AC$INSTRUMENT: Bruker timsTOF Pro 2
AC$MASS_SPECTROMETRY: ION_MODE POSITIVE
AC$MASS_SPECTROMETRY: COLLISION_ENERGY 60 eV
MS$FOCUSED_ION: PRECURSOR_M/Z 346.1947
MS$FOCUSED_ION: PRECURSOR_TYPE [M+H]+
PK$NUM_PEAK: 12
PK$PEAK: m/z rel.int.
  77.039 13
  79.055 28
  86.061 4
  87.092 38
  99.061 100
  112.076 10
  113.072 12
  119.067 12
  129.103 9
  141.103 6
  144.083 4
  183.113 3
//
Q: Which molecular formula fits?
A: C16H25F2N3O3
Q: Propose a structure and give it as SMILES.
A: CC(=O)N1CCN(C(=O)CCNC(=O)C2CCC(F)(F)CC2)CC1
